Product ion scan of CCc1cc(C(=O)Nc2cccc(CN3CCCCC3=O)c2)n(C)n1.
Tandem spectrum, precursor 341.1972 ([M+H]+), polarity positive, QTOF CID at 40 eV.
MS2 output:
	83.0607(3) C4H7N2+
	84.0810(7) C5H10N+
	91.0546(5) C7H7+
	104.0502(3) C7H6N+
	106.0653(7) C7H8N+
	109.0763(54) C6H9N2+
	111.0919(7) C6H11N2+
	132.0448(100) C8H6NO+
	134.0603(8) C8H8NO+
	135.0557(17) C7H7N2O+
	137.0712(7) C7H9N2O+
	210.1026(3) C13H12N3+
	214.0982(3) C12H12N3O+
	241.1214(4)
	242.1295(79) C14H16N3O+
	323.1878(5) C19H23N4O+
CCS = 175.7
